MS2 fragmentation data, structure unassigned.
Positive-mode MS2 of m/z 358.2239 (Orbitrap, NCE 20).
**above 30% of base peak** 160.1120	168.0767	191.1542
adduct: [M+H]+
neutral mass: 357.2165
precursor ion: C19H28N5O2+
fragments: 191.1542 C12H19N2+, 168.0767 C7H10N3O2+, 160.1120 C11H14N+
formula: C19H27N5O2
rdbe: 9
groups: methoxy, aniline nitrogen, urea, benzene ring, piperidine, pyrazole
smiles: C(=O)(Nc1ccn(CCOC)n1)N(C)C1CCCN(c2ccccc2)C1
